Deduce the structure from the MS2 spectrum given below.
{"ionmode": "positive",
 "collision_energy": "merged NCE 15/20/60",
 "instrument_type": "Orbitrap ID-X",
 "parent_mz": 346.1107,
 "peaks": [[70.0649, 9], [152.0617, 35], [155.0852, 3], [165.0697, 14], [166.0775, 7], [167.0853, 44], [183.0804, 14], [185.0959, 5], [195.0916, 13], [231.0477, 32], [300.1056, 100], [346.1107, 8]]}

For [M+H]+ the neutral molecule weighs 346.1107 - 1.0073 = 345.1034.
Of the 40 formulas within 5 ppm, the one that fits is C18H19NO4S (-0.2 ppm, RDBE 10).
Explained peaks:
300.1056 C17H18NO2S+, loss of formic acid (or H2O + CO) (CH2O2)
231.0477 C13H11O2S+, loss of C5H9NO2
167.0853 C13H11+, loss of C5H9NO4S
166.0775 C13H10+, loss of C5H10NO4S
165.0697 C13H9+, loss of C5H11NO4S
152.0617 C12H8+, loss of C6H12NO4S
70.0649 C4H8N+, loss of C14H12O4S; pyrrolinium (proline/pyrrolidine immonium)
Interpreted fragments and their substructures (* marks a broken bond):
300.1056 *C1CCCN1S(=O)(=O)c1ccc(-c2ccc(C)cc2)cc1
231.0477 *S(=O)(=O)c1ccc(-c2ccc(C)cc2)cc1
167.0853 *c1ccc(-c2ccc(C)cc2)cc1
166.0775 *c1ccc(-c2ccc(C)cc2)cc1
Identity: ((4'-methyl-[1,1'-biphenyl]-4-yl)sulfonyl)proline, C18H19NO4S, structure Cc1ccc(-c2ccc(S(=O)(=O)N3CCCC3C(=O)O)cc2)cc1.
